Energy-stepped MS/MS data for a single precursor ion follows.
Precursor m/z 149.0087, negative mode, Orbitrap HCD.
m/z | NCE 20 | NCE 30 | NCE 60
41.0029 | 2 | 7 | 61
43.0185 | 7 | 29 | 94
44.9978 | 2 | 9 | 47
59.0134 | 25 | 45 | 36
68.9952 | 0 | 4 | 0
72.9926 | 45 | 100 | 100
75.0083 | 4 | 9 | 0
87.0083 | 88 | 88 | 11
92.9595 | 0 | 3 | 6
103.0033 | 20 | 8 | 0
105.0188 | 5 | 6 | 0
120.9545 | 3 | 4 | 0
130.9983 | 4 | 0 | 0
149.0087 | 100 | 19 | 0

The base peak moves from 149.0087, C4H5O6-, at the lowest energy to 72.9926, C2HO3-, at the highest.
Adduct: [M-H]-
Fragments: 103.0033 C3H3O4-, 87.0083 C3H3O3-, 72.9926 C2HO3-, 59.0134 C2H3O2-, 44.9978 CHO2-, 43.0185 C2H3O-, 41.0029 C2HO-
Formula: C4H6O6
Smiles: O=C(O)C(O)C(O)C(=O)O
Name: Tartaric acid
